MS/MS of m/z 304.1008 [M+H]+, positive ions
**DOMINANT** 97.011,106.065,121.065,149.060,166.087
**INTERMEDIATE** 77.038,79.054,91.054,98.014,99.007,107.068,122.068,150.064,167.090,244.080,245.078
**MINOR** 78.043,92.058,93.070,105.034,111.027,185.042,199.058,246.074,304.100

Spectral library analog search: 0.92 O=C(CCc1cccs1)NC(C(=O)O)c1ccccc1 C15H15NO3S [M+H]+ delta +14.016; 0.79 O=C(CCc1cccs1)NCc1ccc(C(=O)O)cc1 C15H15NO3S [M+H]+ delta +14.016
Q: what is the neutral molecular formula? C16H17NO3S
SMILES: C(Cc1cccs1)C(=O)NC(C(=O)OC)c1ccccc1
Which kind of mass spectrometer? Bruker timsTOF Pro 2
CE: 20/40/60 eV combined
Collision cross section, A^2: 164.5
